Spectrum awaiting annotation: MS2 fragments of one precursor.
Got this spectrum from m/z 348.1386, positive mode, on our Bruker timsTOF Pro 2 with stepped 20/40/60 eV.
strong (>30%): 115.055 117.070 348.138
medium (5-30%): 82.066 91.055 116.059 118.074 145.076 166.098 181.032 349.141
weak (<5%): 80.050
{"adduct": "[M+H]+", "formula": "C17H21N3O3S", "smiles": "Cc1noc(C2CCN(S(=O)(=O)c3ccc4c(c3)CCC4)CC2)n1"}
